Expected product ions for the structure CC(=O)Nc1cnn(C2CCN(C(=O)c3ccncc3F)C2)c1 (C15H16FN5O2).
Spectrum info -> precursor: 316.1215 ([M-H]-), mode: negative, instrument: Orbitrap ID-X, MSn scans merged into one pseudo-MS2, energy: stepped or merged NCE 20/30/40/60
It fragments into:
major [> 30 %]:
124.0515 [C5H6N3O-] 316.1212 [C15H15FN5O2-] 219.0885 [C10H11N4O2-] 108.0201 [C4H2N3O-]
moderate [5–30 %]:
120.0203 [C5H2N3O-] 82.0410 [C3H4N3-] 149.0594 [C7H7N3O-] 123.0434 [C5H5N3O-] 96.0252 [C5H3FN-] 41.9982 [CNO-] 81.0332 [C3H3N3-]
minor [≤ 5 %]:
95.0610 [C5H7N2-] 109.0282 [C4H3N3O-] 41.0031 [C2HO-] 92.0254 [C4H2N3-] 150.0672 [C7H8N3O-] 76.0192 [C5H2N-]
